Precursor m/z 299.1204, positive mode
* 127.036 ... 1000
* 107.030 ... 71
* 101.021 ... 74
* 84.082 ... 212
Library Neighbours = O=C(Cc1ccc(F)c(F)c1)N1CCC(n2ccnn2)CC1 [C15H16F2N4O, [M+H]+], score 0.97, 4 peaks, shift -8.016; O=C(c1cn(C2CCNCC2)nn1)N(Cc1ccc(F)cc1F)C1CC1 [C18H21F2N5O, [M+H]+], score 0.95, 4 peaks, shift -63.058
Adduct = [M+H]+
Formula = C14H16F2N2O3
Fragments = 127.036 C7H5F2+, 101.021 C5H3F2+, 84.082 C5H10N+
Groups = alcohol; urea; benzene ring; piperidine; aryl fluoride
Smiles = O1CC(NC(=O)N2CCCC(O)C2)c2c(F)cc(F)cc21
Instrument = Bruker timsTOF Pro 2
Collision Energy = 60 eV
Ccs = 163.0
